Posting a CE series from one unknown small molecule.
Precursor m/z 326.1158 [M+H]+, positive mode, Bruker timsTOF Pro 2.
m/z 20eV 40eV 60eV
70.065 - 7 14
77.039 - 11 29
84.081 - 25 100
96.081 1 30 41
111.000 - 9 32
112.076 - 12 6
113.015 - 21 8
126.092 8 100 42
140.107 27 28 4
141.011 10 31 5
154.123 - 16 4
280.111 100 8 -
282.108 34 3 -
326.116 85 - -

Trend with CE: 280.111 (C15H19ClNO2+) dominant early, 84.081 (C5H10N+) dominant late.
{"fragments": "280.111 C15H19ClNO2+, 154.123 C9H16NO+, 141.011 C7H6ClO+, 140.107 C8H14NO+, 126.092 C7H12NO+, 113.015 C6H6Cl+, 112.076 C6H10NO+, 111.000 C6H4Cl+", "formula": "C16H20ClNO4", "smiles": "C(CC1CCCN(C(=O)COc2ccccc2Cl)C1)C(=O)O"}
